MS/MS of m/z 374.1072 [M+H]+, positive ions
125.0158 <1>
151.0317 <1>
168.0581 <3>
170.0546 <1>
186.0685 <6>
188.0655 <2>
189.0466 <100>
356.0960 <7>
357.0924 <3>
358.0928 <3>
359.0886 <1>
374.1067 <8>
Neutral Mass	373.0993
Candidate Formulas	C11H19Cl2F2N7O (+0.8 ppm), C19H17ClFN3O2 (+1.6 ppm), C17H22ClFNO3P (-2.8 ppm), C9H21Cl2N9OS (+8.7 ppm), C23H11N5O (+9.6 ppm); 117 CHNOPSFCl formulas within 10 ppm
Formula	C19H17ClFN3O2
Rdbe	12
Smiles	O=C(NCC(CO)c1ccc(Cl)cc1)c1c[nH]nc1-c1ccccc1F
Instrument	Bruker timsTOF Pro 2
Collision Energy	20 eV
Ccs	181.9
